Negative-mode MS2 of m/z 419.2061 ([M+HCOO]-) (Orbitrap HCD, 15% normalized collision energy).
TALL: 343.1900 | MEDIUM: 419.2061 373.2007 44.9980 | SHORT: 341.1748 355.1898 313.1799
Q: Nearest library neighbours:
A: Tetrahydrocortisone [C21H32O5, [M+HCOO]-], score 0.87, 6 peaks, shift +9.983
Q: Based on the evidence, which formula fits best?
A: C22H30O5
Q: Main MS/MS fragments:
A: 373.2007 C22H29O5-; 343.1900 C21H27O4-
Q: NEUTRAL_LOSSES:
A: CH2O2 (formic acid from the adduct) to 373.2007
Q: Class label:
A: Lipids and lipid-like molecules > Steroids and steroid derivatives > Hydroxysteroids
Q: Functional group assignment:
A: ketone; alcohol; steroid-type tetracycle
Q: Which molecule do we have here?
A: methylprednisolone
Q: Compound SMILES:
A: OC1(C(=O)CO)CCC2C3CC(C)C4=CC(=O)C=CC4(C)C3C(O)CC21C
